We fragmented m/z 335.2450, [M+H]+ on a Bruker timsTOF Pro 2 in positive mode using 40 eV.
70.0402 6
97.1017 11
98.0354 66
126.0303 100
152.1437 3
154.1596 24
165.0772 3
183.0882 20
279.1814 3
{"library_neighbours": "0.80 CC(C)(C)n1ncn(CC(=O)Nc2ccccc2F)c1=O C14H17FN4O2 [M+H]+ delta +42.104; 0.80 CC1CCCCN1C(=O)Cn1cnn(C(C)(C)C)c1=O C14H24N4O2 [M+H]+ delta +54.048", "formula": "C18H30N4O2", "fragments": "154.1596 C10H20N+; 126.0303 C4H4N3O2+; 98.0354 C3H4N3O+", "groups": "amide", "smiles": "CC1CCC(N(C(=O)Cn2cnn(C(C)(C)C)c2=O)C2CC2)CC1"}
